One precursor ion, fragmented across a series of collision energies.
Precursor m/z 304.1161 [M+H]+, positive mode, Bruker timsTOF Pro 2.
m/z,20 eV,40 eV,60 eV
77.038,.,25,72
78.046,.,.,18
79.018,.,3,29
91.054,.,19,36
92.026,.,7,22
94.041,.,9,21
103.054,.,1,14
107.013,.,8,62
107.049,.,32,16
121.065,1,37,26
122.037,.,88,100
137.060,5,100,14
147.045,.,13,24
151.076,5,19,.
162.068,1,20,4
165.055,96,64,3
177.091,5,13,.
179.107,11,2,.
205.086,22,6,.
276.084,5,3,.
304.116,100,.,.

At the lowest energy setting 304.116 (C14H17F3NO3+) is the base peak; at the highest, 122.037 (C7H6O2+) is.
Main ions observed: 205.086 C12H13O3+, 165.055 C9H9O3+, 147.045 C9H7O2+, 137.060 C8H9O2+, 122.037 C7H6O2+, 121.065 C8H9O+, 107.049 C7H7O+, 94.041 C6H6O+. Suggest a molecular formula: C14H16F3NO3. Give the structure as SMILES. C(N(CC=C)C(=O)c1cc(OC)cc(OC)c1)C(F)(F)F. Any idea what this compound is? 3,5-dimethoxy-N-(prop-2-en-1-yl)-N-(2,2,2-trifluoroethyl)benzamide.
